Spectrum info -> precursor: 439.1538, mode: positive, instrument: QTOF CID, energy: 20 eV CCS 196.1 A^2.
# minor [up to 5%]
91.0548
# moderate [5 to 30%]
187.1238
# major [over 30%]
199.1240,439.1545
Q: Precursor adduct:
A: [M+H]+
Q: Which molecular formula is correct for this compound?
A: C23H23ClN4O3
Q: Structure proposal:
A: N1(CC(=O)NCc2c(C)nn(Cc3ccccc3)c2C)C(=O)COc2ccc(Cl)cc21
